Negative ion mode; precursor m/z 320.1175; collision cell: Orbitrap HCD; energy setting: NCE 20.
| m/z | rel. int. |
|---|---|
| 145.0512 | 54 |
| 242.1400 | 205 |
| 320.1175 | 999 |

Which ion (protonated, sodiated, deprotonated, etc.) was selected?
[M-H]-
State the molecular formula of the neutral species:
C14H19N5O2S
Elucidated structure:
CS(=O)(=O)N1CCC(CNc2ncnc3cnccc23)CC1
